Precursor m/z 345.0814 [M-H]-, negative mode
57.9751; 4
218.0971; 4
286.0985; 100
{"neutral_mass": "346.0888", "candidate_formulas": "C19H14N4OS (-0.4 ppm), C13H21F3O3S2 (+0.7 ppm), C15H17ClF2N2O3 (-2.6 ppm), C10H23ClN4O3S2 (-3.9 ppm); 49 CHNOPSFCl formulas within 5 ppm", "formula": "C19H14N4OS", "smiles": "Cc1ccccc1-c1cc(C(=O)Nc2nncs2)c2ccccc2n1", "instrument": "Orbitrap ID-X", "collision_energy": "NCE 45%"}
